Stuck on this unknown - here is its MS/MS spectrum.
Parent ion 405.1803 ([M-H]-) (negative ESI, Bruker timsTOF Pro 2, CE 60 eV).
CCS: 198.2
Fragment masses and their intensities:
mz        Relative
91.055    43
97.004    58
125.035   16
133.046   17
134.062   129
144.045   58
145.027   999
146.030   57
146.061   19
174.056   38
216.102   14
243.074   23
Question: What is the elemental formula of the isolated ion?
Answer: C22H24F3N2O2-
Question: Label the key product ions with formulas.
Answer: 174.056 C10H8NO2-, 145.027 C7H4F3-, 144.045 C9H6NO-, 134.062 C8H8NO-, 91.055 C7H7-
Question: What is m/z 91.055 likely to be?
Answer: C7H7-
Question: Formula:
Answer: C22H25F3N2O2
Question: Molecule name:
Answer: 3-methyl-2-[(2-methylphenyl)formamido]-N-{1-[4-(trifluoromethyl)phenyl]ethyl}butanamide
Question: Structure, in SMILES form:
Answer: c1cccc(C)c1C(=O)NC(C(=O)NC(C)c1ccc(C(F)(F)F)cc1)C(C)C
